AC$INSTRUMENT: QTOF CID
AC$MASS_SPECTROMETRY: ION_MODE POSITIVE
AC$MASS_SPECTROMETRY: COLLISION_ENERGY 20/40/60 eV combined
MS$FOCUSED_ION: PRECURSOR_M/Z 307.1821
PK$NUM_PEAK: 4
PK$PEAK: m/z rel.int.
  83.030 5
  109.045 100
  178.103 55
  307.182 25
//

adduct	[M+H]+
neutral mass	306.1744
formula	C17H23FN2O2
fragments	178.103 C11H13FN+; 109.045 C7H6F+
diagnostic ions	109.045 = fluorobenzyl
smiles	c1(CN2CCCC2C(=O)NCC2CCCO2)ccc(F)cc1
